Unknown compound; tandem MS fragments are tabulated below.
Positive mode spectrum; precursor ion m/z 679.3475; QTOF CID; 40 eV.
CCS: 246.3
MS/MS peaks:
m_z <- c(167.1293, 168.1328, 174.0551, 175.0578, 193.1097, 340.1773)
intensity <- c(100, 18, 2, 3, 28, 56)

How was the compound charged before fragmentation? [2M+H]+
Provide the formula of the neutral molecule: C18H21N5O2
Candidate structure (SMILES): COc1ccc2[nH]c(C(=O)N3CCC(c4nncn4C)CC3)cc2c1
